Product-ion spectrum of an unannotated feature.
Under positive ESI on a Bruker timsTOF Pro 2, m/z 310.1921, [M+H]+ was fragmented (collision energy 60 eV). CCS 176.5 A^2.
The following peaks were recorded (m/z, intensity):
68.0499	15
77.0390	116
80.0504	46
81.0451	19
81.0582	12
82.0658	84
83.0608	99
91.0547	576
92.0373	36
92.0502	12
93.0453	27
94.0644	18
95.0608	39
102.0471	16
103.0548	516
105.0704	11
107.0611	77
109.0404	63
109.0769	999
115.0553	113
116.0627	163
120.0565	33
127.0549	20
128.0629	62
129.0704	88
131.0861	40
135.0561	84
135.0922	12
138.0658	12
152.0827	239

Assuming [M+H]+, what neutral mass results? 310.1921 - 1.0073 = 309.1848 Da.
10 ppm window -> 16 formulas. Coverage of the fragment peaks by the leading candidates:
C16H24FN3O2 -1.4 ppm, 94%
C19H23N3O +2.3 ppm, 95%
C16H27N3OS -8.6 ppm, 94%
Highest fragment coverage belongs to C19H23N3O, which deviates by +2.3 ppm and has RDBE 10.
Annotated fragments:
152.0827 C7H10N3O+, loss of C12H14
129.0704 C10H9+, loss of C9H15N3O
116.0627 C9H8+, loss of C10H16N3O
115.0553 C9H7+, loss of C10H17N3O
109.0769 C6H9N2+, loss of C13H15NO
103.0548 C8H7+, loss of C11H17N3O
91.0547 C7H7+, loss of C12H17N3O
83.0608 C4H7N2+, loss of C15H17NO
77.0390 C6H5+, loss of C13H19N3O; phenyl
Substructure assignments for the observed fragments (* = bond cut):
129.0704 *CC1(c2ccccc2)CC1
116.0627 *C1(c2ccccc2)CC1
115.0553 *C1(c2ccccc2)CC1
83.0608 *c1cnn(C)c1*
Verdict: Cn1ncc(C2CCC2)c1C(=O)NCC1(c2ccccc2)CC1 (formula C19H23N3O).
